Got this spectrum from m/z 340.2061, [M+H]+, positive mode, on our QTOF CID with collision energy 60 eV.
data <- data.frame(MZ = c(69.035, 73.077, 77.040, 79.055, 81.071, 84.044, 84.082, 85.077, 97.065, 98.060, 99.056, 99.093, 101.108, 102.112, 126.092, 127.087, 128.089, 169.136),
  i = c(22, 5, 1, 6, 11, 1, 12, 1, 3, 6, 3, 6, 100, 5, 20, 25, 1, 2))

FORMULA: C17H29N3O2S
SMILES: C1CC(NC(=O)N2CCCN(C(=O)C3CC3)CC2)CC(SC)C1
NAME: 4-cyclopropanecarbonyl-N-[3-(methylsulfanyl)cyclohexyl]-1,4-diazepane-1-carboxamide
